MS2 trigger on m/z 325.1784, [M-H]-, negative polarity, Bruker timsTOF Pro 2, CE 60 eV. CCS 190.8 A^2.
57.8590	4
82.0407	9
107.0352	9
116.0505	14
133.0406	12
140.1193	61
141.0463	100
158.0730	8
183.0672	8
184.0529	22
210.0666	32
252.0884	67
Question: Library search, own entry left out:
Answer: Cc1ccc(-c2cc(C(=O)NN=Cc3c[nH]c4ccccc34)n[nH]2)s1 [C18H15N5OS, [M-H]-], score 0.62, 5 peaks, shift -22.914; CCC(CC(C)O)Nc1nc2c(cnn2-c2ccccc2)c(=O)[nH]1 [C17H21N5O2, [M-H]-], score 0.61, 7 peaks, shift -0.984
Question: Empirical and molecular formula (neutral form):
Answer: C17H22N6O
Question: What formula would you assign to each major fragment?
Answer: 252.0884 C13H10N5O-; 183.0672 C10H7N4-; 107.0352 C4H3N4-
Question: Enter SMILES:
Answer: CC(C)CC(CN)Nc1nc2c(cnn2-c2ccccc2)c(=O)[nH]1
